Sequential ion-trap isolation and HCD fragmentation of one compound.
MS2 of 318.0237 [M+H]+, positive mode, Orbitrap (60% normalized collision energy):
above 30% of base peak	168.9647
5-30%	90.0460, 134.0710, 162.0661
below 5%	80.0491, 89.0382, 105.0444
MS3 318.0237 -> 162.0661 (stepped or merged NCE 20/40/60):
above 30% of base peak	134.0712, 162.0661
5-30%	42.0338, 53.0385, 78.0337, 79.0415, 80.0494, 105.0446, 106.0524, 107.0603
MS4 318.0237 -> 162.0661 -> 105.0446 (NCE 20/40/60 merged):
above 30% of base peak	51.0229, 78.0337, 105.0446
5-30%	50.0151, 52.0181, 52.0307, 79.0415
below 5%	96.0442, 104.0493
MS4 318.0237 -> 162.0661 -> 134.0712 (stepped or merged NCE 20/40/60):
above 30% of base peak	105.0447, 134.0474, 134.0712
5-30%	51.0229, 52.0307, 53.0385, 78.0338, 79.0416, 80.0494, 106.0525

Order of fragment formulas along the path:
C14H13BrN3O+ -(C6H5Br)-> C8H8N3O+ -(C2H3NO)-> C6H5N2+
C14H13BrN3O+ -(C6H5Br)-> C8H8N3O+ -(CO)-> C7H8N3+
FORMULA	C14H12BrN3O
SMILES	Brc1ccc(CNc2cc(-c3ccco3)[nH]n2)cc1
